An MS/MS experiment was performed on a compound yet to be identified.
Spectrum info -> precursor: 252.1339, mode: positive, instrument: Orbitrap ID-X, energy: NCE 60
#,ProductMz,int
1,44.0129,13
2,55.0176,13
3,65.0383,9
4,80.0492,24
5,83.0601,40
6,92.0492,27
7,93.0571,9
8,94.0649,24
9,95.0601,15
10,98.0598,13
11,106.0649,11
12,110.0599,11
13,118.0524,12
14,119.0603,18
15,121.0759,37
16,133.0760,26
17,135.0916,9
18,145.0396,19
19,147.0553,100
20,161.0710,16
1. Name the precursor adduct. [M+H]+
2. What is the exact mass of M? 251.1270
3. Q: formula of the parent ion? C12H18N3O3+
4. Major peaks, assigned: 147.0553 C8H7N2O+; 133.0760 C8H9N2+; 121.0759 C7H9N2+; 92.0492 C6H6N+; 83.0601 C4H7N2+
5. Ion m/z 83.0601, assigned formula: C4H7N2+
6. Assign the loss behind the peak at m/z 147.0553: C4H11NO2
7. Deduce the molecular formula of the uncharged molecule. C12H17N3O3
8. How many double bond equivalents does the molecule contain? 6
9. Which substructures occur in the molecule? carboxylic acid, lactam, pyrazole
10. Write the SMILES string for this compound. CCN1C(=O)CCC(C(=O)O)C1c1ccnn1C
11. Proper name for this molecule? rac-(2R,3R)-1-ethyl-2-(1-methyl-1H-pyrazol-5-yl)-6-oxopiperidine-3-carboxylic acid
